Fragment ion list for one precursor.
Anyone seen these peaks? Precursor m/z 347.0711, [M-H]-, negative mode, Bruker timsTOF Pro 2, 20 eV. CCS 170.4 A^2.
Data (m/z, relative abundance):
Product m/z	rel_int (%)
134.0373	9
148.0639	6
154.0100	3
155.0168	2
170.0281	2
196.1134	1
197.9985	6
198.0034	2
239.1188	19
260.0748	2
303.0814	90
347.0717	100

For [M-H]- the neutral molecule weighs 347.0711 + 1.0073 = 348.0784.
Of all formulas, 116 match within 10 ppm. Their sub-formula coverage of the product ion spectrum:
C16H16N2O5S +1.1 ppm, 100%
C9H22ClN4O4PS -1.2 ppm, 96%
C14H18F2N2O2S2 +1.7 ppm, 98%
C13H17FN2O6S -2.2 ppm, 98%
C17H18ClN2O2P -3.1 ppm, 95%
Rather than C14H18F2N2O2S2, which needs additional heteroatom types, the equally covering C16H16N2O5S is selected (+1.1 ppm, RDBE 10).
Proposed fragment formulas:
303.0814 C15H15N2O3S-, loss of carbon dioxide (CO2)
197.9985 C8H6O4S-, loss of C8H9N2O
154.0100 C7H6O2S-, loss of C9H9N2O3
148.0639 C8H8N2O-, loss of C8H7O4S
134.0373 C8H6O2-, loss of C8H9N2O3S
Suggested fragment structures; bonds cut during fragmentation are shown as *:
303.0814 *c1ccc(S(=O)(=O)N(C)c2ccc(C(N)=O)cc2)c(C)c1
197.9985 *S(=O)(=O)c1ccc(C(=O)O)cc1C
154.0100 *c1ccc(S(*)(=O)=O)c(C)c1
148.0639 *N(C)c1ccc(C(N)=O)cc1
Answer: 4-[(4-carbamoylphenyl)(methyl)sulfamoyl]-3-methylbenzoic acid; C16H16N2O5S; Cc1cc(C(=O)O)ccc1S(=O)(=O)N(C)c1ccc(C(N)=O)cc1
